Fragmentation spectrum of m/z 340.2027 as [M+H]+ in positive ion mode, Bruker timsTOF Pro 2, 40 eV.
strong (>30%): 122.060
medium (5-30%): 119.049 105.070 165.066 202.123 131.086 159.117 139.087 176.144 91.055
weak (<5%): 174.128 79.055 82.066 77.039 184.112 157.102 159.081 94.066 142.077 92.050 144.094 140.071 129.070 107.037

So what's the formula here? C20H25N3O2
Proposed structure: COc1cccc(CNC(=O)N2CCCCC2c2ccc(C)cc2)n1
